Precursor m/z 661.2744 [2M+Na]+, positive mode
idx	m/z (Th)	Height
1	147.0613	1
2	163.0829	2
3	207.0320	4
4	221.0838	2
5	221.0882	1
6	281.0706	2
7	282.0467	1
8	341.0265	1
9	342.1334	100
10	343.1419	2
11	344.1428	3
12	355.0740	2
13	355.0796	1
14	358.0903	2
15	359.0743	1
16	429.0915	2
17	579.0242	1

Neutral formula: C18H17N5O. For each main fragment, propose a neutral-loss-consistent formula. 342.1334 C18H17N5NaO+. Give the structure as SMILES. Cc1cc(N2CCCC2C(N)=O)n2c(nc3ccccc32)c1C#N. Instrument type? Bruker timsTOF Pro 2. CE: 20/40/60 eV combined. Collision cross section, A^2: 241.2.
